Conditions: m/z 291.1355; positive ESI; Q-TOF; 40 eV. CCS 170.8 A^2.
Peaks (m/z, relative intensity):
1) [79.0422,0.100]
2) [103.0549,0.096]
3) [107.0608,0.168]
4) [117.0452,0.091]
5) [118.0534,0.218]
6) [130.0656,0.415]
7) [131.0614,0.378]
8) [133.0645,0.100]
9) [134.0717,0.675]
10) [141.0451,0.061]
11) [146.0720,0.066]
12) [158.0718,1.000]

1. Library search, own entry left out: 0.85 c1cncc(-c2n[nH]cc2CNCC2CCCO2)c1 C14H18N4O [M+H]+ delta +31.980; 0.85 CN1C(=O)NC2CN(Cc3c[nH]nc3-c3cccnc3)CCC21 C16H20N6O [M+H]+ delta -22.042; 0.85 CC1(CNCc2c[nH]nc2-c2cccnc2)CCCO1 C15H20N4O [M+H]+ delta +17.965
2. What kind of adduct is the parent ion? [M+H]+
3. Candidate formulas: C16H14N6 (+0.8 ppm), C8H15F5N6 (+1.3 ppm), C13H23FN2S2 (-1.5 ppm), C15H18N2O4 (+5.4 ppm); 28 CHNOPSFCl formulas within 10 ppm
4. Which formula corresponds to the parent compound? C16H14N6
5. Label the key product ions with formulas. 158.0718 C9H8N3+; 146.0720 C8H8N3+; 134.0717 C7H8N3+; 133.0645 C7H7N3+; 131.0614 C8H7N2+; 118.0534 C7H6N2+; 117.0452 C7H5N2+; 79.0422 C5H5N+
6. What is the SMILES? c1cncc(-c2n[nH]cc2CNc2ccc3[nH]ncc3c2)c1
7. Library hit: N-{[3-(pyridin-3-yl)-1H-pyrazol-4-yl]methyl}-1H-indazol-5-amine
